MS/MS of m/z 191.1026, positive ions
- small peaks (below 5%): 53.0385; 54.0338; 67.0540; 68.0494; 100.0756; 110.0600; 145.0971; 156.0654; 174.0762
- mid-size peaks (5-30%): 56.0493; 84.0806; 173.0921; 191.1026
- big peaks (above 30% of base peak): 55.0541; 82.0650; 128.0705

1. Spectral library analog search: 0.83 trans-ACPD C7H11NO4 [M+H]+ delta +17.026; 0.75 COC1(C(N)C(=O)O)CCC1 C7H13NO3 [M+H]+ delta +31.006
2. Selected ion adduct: [M+H]+
3. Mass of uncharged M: 190.0954
4. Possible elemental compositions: C7H14N2O4 (-0.2 ppm)
5. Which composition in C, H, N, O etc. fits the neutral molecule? C7H14N2O4
6. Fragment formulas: 128.0705 C6H10NO2+, 82.0650 C5H8N+, 55.0541 C4H7+
7. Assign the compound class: Carboxylic acids and derivatives
8. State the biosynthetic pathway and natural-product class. Amino acids and Peptides / Small peptides / Aminoacids
9. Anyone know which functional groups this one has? carboxylic acid; primary amine
10. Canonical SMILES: NC(CCCC(N)C(=O)O)C(=O)O
11. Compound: 2,6-Diaminopimelic acid
12. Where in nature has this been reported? Escherichia coli, Streptomyces sundarbansensis, Streptomyces koyangensis, Streptomyces indicus, among others
13. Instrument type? Orbitrap ID-X, MSn scans merged into one pseudo-MS2
14. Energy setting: stepped or merged NCE 20/30/40/60
